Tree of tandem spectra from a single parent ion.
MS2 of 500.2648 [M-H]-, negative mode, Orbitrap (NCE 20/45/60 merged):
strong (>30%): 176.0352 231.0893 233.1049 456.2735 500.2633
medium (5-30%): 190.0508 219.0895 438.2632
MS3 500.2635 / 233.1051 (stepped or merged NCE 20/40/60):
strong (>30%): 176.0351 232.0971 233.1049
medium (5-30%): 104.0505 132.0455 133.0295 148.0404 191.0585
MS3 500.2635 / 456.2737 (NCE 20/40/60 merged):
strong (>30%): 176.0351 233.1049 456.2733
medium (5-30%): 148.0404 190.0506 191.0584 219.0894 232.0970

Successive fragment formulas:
C28H38NO7-, minus C15H23O4 gives C13H15NO3-
C28H38NO7-, minus CO2 gives C27H38NO5-
formula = C28H39NO7
smiles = CC(C)C(C(=O)O)N1Cc2c(cc(O)c3c2OC2(C3)C(C)CCC3C(C)(C)C(O)C(O)CC32C)C1=O
